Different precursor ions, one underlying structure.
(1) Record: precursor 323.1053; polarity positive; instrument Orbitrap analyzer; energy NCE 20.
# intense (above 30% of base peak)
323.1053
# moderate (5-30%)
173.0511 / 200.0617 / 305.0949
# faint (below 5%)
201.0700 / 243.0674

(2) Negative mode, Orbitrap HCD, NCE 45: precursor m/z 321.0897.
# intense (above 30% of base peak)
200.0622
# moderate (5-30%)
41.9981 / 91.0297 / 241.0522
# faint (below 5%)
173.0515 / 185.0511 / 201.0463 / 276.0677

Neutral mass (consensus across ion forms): 322.0980 from 323.1053 as [M+H]+, 322.0970 from 321.0897 as [M-H]-
Formula: C16H11FN6O
Fragments: from the [M+H]+ precursor, 305.0949 C16H10FN6+, 243.0674 C12H8FN4O+, 200.0617 C11H7FN3+
Class: Organoheterocyclic compounds > Diazanaphthalenes > Benzodiazines
Smiles: O=C(NNc1nc2cc(F)ccc2n2cccc12)c1cnccn1
